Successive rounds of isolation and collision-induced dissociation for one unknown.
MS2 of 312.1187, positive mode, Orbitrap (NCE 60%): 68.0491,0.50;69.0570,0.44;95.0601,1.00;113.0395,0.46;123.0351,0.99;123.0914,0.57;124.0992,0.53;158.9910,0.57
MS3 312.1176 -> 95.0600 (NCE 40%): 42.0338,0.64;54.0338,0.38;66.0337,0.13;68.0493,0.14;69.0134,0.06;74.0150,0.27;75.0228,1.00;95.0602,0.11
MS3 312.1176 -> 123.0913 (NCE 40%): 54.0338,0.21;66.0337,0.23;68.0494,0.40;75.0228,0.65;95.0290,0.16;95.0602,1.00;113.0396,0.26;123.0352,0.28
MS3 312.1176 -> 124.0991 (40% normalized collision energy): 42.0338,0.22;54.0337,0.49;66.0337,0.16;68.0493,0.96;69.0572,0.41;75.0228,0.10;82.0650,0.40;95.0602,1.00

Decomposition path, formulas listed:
C14H19FN3O2S+ -(C9H12FNO2S)-> C5H7N2+
C14H19FN3O2S+ -(C7H8FNO2S)-> C7H11N2+
C14H19FN3O2S+ -(C7H7FNO2S)-> C7H12N2+
{"adduct": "[M+H]+", "formula": "C14H18FN3O2S", "smiles": "CCn1cc(CN(C)S(=O)(=O)c2ccc(F)cc2)c(C)n1"}
